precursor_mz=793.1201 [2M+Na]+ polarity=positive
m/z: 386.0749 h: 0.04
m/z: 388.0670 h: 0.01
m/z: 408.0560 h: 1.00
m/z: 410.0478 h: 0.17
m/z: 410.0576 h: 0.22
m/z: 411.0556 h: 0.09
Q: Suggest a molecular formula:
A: C19H16ClN3O2S
Q: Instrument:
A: Bruker timsTOF Pro 2
Q: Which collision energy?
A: stepped 20/40/60 eV
Q: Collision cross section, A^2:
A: 267.9
